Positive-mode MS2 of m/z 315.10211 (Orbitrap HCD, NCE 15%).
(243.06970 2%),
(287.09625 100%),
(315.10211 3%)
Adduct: [M+H]+
Candidate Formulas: C14H14N6OS (-0.5 ppm), C16H17F3OS (-1.2 ppm), C8H17Cl2FN8 (+3.5 ppm), C11H20F2N2O2S2 (+4.5 ppm); 30 CHNOPSFCl formulas within 5 ppm
Formula: C14H14N6OS
Smiles: c1cc(-c2csc(N3CCOCC3)n2)cc(-n2cnnn2)c1
